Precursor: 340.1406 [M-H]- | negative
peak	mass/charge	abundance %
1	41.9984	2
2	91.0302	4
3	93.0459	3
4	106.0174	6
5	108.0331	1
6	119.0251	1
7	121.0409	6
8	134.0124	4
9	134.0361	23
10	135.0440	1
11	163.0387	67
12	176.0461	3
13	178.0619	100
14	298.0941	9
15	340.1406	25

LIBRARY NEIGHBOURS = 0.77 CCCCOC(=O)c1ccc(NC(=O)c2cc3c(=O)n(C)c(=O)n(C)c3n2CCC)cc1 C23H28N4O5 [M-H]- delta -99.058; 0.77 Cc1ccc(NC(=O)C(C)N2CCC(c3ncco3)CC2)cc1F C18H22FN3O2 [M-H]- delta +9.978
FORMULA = C17H19N5O3
FRAGMENTS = 298.0941 C14H12N5O3-; 178.0619 C8H8N3O2-; 121.0409 C6H5N2O-
SMILES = CCCn1c(C(=O)Nc2cccnc2)cc2c(=O)n(C)c(=O)n(C)c21
INSTRUMENT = Orbitrap ID-X, MSn scans merged into one pseudo-MS2
COLLISION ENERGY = merged NCE 20/40/45/60
